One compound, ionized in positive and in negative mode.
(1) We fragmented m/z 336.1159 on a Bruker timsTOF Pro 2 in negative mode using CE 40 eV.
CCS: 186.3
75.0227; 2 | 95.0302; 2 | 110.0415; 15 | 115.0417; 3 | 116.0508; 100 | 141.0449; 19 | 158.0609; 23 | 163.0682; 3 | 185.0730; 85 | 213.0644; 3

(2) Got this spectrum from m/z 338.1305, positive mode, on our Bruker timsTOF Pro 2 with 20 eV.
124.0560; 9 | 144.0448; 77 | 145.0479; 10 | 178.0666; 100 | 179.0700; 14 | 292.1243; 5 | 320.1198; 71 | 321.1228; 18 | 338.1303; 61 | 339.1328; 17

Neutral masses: 337.1232 from 336.1159 as [M-H]-, 337.1232 from 338.1305 as [M+H]+.
1. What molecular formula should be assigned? C19H16FN3O2
2. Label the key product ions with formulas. from the [M-H]- precursor, 158.0609 C10H8NO-, 141.0449 C9H5N2-, 116.0508 C8H6N-, 115.0417 C8H5N-, 110.0415 C6H5FN-
3. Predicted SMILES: N#CCc1cccc(C(=O)NC2CCN(c3ccccc3F)C2=O)c1
